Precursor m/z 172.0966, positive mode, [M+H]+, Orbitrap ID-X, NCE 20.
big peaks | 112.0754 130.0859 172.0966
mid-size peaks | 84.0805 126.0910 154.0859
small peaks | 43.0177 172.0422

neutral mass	171.0895
precursor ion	C8H14NO3+
fragments	130.0859 C6H12NO2+, 126.0910 C7H12NO+, 112.0754 C6H10NO+
neutral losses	C2H2O (ketene) to 130.0859, CH2O2 (formic acid (or H2O + CO)) to 126.0910
diagnostic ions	84.0805 = tetrahydropyridinium (piperidine type)
formula	C8H13NO3
rdbe	3
groups	carboxylic acid; amide; piperidine
smiles	CC(=O)N1CCC(C(=O)O)CC1
